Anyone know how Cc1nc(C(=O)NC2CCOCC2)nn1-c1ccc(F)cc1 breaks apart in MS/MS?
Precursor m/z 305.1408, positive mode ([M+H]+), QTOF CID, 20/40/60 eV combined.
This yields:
305.1416; 69,
233.0839; 8,
222.0678; 4,
221.0839; 52,
204.0575; 100,
203.0735; 3,
135.0359; 30,
95.0296; 8,
83.0296; 9
Ion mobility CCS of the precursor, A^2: 177.5
